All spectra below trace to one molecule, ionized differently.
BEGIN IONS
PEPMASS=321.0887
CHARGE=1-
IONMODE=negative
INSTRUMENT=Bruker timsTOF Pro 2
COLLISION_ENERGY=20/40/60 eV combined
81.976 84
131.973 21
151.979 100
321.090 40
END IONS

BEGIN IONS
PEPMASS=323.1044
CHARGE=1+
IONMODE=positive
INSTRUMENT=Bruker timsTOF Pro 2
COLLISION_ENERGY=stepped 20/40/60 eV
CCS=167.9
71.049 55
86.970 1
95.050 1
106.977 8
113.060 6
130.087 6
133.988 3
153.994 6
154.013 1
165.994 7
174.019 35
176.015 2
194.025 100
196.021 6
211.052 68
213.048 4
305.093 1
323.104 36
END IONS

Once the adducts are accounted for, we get 322.0960 from 321.0887 as [M-H]-, 322.0971 from 323.1044 as [M+H]+.
Question: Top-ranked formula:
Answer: C13H17F3N2O2S
Question: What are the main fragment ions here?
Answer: from the [M-H]- precursor, 151.979 C4HF3NS-; 131.973 C4F2NS-; 81.976 C3NS-
Question: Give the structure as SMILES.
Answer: CCC(NC(=O)CC1CCCO1)c1nc(C(F)(F)F)cs1
